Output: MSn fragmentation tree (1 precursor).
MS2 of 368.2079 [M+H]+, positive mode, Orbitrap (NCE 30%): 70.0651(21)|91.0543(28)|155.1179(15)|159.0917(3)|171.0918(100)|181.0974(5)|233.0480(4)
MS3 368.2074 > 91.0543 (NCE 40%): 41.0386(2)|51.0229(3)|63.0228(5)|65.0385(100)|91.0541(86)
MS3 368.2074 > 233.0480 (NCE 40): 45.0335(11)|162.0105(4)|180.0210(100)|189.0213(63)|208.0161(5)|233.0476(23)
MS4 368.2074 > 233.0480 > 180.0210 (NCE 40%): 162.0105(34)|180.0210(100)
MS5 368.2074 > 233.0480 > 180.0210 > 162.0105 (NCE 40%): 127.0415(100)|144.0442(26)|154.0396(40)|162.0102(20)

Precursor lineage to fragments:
C20H26N5O2+ -(C13H19N5O2)-> C7H7+
Chemical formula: C20H25N5O2. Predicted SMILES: O=C(NC1CC1)C1CCCN1C(=O)NCc1cnn(Cc2ccccc2)c1. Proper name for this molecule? N1-[(1-benzyl-1H-pyrazol-4-yl)methyl]-N2-cyclopropylpyrrolidine-1,2-dicarboxamide.
